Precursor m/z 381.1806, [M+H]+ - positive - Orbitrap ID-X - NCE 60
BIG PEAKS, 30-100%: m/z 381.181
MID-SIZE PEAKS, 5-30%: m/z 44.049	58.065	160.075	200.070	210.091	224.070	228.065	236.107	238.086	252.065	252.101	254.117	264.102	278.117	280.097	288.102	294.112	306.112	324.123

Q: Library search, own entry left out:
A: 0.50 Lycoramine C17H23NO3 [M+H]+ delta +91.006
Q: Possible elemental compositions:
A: C22H24N2O4 (-0.7 ppm), C18H28F3O3P (+1.3 ppm), C15H21F5N6 (-3.8 ppm); 44 CHNOPSFCl formulas within 5 ppm
Q: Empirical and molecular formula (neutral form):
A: C22H24N2O4
Q: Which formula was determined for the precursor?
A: C22H25N2O4+
Q: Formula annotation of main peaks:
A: 306.112 C19H16NO3+, 288.102 C19H14NO2+, 278.117 C18H16NO2+, 254.117 C16H16NO2+, 252.101 C16H14NO2+, 238.086 C15H12NO2+
Q: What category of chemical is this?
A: Indoles and derivatives
Q: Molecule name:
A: Vomicine
Q: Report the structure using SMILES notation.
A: CN1CCC23C(=O)CC4C(=CCOC5CC(=O)N(c6c(O)cccc62)C3C54)C1
Q: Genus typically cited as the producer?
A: Strychnos
